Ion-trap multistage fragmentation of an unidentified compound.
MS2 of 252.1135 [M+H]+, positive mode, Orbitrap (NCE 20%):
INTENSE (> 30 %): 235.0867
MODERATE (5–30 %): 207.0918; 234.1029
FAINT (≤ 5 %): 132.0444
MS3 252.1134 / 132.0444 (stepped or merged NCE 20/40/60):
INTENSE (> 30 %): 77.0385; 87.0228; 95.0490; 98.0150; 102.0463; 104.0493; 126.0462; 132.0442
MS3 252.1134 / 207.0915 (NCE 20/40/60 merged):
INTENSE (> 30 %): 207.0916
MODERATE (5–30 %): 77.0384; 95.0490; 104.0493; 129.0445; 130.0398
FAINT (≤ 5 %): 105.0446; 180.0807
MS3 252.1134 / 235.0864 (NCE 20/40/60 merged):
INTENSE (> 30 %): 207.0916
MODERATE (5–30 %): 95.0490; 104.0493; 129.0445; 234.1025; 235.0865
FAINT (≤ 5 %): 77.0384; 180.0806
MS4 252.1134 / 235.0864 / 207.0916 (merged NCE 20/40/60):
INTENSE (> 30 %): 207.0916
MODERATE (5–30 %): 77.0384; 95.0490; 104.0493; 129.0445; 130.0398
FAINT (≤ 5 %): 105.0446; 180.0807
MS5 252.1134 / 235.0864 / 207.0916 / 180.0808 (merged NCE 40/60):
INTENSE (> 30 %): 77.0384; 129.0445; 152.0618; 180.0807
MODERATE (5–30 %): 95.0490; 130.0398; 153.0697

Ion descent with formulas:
C15H14N3O+, minus C7H8N2 gives C8H6NO+
C15H14N3O+, minus CH3NO gives C14H11N2+
C15H14N3O+, minus H3N gives C15H11N2O+, minus CO gives C14H11N2+, minus CHN gives C13H10N+
{"formula": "C15H13N3O", "smiles": "NC1N=C(c2ccccc2)c2ccccc2NC1=O"}
